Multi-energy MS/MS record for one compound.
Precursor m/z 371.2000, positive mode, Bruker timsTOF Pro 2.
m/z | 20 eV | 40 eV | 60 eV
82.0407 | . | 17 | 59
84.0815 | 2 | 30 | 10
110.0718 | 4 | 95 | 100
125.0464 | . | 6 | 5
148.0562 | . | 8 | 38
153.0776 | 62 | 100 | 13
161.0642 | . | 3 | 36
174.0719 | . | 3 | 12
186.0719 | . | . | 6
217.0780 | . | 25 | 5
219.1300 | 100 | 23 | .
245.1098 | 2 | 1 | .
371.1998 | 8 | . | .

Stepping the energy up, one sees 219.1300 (C13H16FN2+) lose its lead to 110.0718 (C5H8N3+).
Question: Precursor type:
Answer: [M+H]+
Question: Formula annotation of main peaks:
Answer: 219.1300 C13H16FN2+, 217.0780 C12H10FN2O+, 174.0719 C11H9FN+, 161.0642 C10H8FN+, 153.0776 C6H9N4O+, 148.0562 C9H7FN+, 110.0718 C5H8N3+, 84.0815 C5H10N+
Question: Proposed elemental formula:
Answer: C19H23FN6O
Question: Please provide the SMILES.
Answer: CCn1ncnc1CNC(=O)N1CCC(c2c[nH]c3ccc(F)cc23)CC1
